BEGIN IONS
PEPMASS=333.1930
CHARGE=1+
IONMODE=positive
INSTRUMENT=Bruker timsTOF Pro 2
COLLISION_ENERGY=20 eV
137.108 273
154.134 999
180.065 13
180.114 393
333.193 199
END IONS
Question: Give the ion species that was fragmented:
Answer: [M+H]+
Question: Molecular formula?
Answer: C17H24N4O3
Question: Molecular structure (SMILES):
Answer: [nH]1c(C)c(C(=O)OC)c(C)c1C(=O)NCc1nccn1CC(C)C
